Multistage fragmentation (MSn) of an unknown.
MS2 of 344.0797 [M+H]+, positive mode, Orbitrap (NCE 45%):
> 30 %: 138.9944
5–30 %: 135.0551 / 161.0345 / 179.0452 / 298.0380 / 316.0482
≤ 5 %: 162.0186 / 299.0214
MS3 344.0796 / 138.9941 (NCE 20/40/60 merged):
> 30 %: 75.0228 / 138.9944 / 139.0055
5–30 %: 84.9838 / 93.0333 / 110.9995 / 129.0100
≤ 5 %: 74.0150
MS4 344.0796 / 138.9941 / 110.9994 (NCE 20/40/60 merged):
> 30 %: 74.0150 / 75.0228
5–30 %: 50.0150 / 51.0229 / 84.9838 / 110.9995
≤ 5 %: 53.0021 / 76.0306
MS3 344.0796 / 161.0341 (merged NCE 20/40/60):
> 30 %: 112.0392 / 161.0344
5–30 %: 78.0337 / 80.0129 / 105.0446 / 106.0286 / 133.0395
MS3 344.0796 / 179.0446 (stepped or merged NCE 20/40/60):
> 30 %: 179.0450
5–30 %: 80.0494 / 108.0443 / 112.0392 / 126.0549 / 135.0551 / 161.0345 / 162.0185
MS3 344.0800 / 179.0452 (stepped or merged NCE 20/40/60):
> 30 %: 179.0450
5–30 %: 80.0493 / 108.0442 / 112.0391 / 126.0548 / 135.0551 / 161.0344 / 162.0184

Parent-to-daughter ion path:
C17H15ClN3O3+, minus C10H11N3O2 gives C7H4ClO+, minus CO gives C6H4Cl+
C17H15ClN3O3+, minus C9H10ClNO gives C8H5N2O2+
Predicted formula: C17H14ClN3O3. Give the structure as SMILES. O=C(OCC)c1cnn2ccc(NC(=O)c3ccccc3Cl)cc12.
